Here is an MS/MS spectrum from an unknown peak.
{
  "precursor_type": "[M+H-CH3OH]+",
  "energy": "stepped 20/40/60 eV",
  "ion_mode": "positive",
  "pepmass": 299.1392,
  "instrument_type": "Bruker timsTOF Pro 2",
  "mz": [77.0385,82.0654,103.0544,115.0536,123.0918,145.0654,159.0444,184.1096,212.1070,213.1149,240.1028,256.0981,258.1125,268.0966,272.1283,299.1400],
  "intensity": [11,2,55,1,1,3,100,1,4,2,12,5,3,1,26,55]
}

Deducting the [M+H-CH3OH]+ adduct from the precursor gives 299.1392 + 31.0189 = 330.1581 Da.
Q: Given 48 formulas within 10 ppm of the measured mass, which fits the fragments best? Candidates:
C18H22N2O4 +0.5 ppm, 100%
C11H22N8O2S -1.5 ppm, 97%
C13H23ClN6O2 +3.1 ppm, 98%
C12H23N6O3P +3.7 ppm, 100%
C11H19FN8O3 +5.2 ppm, 98%
Coverage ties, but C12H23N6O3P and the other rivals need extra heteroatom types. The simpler C18H22N2O4 is right (+0.5 ppm; RDBE 9).
Fragments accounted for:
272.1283 C16H18NO3+, loss of hydrogen cyanide (CHN)
258.1125 C15H16NO3+, loss of C2H3N
256.0981 C15H14NO3+, loss of C2H5N
240.1028 C15H14NO2+, loss of C2H5NO
212.1070 C14H14NO+, loss of a serine residue (C3H5NO2)
159.0444 C10H7O2+, loss of C7H12N2O
103.0544 C8H7+, loss of C9H12N2O3
77.0385 C6H5+, loss of C11H14N2O3; phenyl
Assign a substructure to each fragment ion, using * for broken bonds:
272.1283 *C1(COC)CCCN1C(=O)c1cc2cccc(C)c2o1
240.1028 *CC1(*)CCCN1C(=O)c1cc2cccc(C)c2o1
159.0444 *C(=O)c1cc2cccc(C)c2o1
Taken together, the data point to CNC(=O)C1(COC)CCCN1C(=O)c1cc2cccc(C)c2o1 (C18H22N2O4).
